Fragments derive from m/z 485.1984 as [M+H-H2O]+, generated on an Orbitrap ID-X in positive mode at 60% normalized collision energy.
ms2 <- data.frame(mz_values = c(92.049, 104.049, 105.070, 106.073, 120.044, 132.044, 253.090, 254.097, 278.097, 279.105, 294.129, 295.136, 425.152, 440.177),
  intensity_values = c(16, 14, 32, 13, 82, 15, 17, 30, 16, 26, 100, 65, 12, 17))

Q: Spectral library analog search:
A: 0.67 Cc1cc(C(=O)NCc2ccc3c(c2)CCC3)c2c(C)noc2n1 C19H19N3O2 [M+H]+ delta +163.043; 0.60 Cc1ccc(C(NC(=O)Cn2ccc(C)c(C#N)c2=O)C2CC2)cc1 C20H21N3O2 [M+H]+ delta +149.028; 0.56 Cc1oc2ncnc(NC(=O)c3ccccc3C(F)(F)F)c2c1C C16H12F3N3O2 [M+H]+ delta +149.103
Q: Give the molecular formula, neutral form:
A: C31H26N4O3
Q: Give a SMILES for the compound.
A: Cc1c(-c2ccc(C(N)=O)c3[nH]c4cc(C(C)(C)O)ccc4c23)cccc1-n1cnc2ccccc2c1=O
